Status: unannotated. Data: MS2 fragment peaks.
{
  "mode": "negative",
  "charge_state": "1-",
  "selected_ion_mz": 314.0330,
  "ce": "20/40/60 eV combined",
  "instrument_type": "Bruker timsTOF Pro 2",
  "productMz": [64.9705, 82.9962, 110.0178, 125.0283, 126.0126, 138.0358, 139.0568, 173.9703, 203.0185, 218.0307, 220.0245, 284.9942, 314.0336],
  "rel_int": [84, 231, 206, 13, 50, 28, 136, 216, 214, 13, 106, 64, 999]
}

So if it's [M-H]-, the molecule itself is 314.0330 + 1.0073 = 315.0403 Da.
10 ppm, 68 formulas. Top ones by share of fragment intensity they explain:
C13H14FNO3S2 +1.2 ppm, 100%
C10H15F2NO4S2 -2.5 ppm, 100%
C12H13NO7S -3.2 ppm, 100%
C8H9F4N5O2S -3.3 ppm, 100%
C16H13NO2S2 +4.8 ppm, 100%
C13H14FNO3S2 or C12H13NO7S? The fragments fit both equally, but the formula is C13H14FNO3S2 (+1.2 ppm, RDBE 7).
Taking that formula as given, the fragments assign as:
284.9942 C11H8FNO3S2-, loss of C2H5
203.0185 C8H8FO3S-, loss of C5H5NS
139.0568 C8H8FO-, loss of C5H5NO2S2
110.0178 C6H3FO-, loss of C7H10NO2S2
82.9962 C4H3S-, loss of C9H10FNO3S
64.9705 HO2S-, loss of C13H12FNOS
Here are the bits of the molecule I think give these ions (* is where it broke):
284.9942 *Oc1cc(S(=O)(=O)NCc2cccs2)ccc1F
203.0185 *S(=O)(=O)c1ccc(F)c(OCC)c1
139.0568 *c1ccc(F)c(OCC)c1
110.0178 *Oc1cc(*)ccc1F
Annotation: CCOc1cc(S(=O)(=O)NCc2cccs2)ccc1F, C13H14FNO3S2
